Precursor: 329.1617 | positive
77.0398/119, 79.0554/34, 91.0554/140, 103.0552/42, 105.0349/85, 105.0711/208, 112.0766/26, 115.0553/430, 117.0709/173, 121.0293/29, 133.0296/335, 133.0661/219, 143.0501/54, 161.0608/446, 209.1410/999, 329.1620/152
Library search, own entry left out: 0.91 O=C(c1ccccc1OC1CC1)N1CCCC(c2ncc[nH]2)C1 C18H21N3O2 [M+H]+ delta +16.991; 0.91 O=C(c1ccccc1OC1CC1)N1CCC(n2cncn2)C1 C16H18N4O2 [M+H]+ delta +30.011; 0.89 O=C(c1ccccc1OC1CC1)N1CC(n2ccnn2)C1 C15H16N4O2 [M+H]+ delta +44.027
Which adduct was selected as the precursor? [M+H]+
Which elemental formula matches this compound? C17H20N4O3
MS2 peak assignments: 161.0608 C10H9O2+, 133.0661 C9H9O+, 133.0296 C8H5O2+, 115.0553 C9H7+, 105.0711 C8H9+
Which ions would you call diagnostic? 105.0349 = benzoyl; 77.0398 = phenyl
What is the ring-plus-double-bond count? 10
Best-matching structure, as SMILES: COC1CN(C(=O)c2ccccc2OC2CC2)CC1c1c[nH]nn1
Instrument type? Bruker timsTOF Pro 2
CE: 20/40/60 eV combined
Collision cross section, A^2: 259.4
